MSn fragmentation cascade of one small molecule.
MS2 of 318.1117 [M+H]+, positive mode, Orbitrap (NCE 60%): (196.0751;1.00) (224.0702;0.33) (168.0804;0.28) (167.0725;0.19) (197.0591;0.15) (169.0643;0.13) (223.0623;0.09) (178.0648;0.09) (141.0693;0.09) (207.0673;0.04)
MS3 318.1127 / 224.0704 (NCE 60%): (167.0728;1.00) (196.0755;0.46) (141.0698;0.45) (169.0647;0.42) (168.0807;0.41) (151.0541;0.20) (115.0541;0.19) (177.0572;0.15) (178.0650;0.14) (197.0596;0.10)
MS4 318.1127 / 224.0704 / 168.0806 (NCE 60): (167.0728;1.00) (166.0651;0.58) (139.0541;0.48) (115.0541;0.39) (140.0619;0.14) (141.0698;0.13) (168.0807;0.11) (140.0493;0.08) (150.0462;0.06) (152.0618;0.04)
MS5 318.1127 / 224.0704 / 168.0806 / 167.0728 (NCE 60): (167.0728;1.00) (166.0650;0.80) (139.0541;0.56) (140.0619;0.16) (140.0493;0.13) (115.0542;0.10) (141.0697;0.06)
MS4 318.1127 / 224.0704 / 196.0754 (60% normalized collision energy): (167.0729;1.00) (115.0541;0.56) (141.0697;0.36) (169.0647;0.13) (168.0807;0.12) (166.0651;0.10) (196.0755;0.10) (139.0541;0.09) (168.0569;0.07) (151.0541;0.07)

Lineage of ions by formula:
C20H16NO3+, minus C6H6O gives C14H10NO2+, minus C2O2 gives C12H10N+, minus H gives C12H9N+
C20H16NO3+, minus C6H6O gives C14H10NO2+, minus CO gives C13H10NO+
1. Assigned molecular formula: C20H15NO3
2. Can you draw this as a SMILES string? N1C(=O)C(c2ccc(O)cc2)(c2ccc(O)cc2)c2ccccc21
3. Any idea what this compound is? Oxyphenisatin
